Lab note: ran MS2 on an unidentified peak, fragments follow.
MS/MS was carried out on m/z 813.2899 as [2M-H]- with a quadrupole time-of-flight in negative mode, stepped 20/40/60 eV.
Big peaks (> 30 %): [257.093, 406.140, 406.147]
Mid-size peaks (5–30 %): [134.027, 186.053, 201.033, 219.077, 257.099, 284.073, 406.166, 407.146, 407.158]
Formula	C22H21N3O5
Smiles	O=C(CN(C)C(=O)c1ccc2c(c1)C(=O)N(CC=C)C2=O)Nc1ccc(OC)cc1
